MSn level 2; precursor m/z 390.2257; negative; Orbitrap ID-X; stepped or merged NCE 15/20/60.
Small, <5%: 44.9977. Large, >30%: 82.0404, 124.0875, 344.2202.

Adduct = [M+HCOO]-
Formula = C17H27N7O
Smiles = Cc1cc(N2CCCC(NC(=O)Nc3ccnn3CCC)C2)n(C)n1
